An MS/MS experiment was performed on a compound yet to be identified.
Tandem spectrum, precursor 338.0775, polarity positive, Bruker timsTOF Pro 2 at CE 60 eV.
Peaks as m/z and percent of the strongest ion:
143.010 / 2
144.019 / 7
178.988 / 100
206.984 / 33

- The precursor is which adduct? [M+H]+
- What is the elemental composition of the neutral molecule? C14H15ClF3NO3
- Assigned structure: COC1CC(CO)N(C(=O)c2ccc(C(F)(F)F)cc2Cl)C1
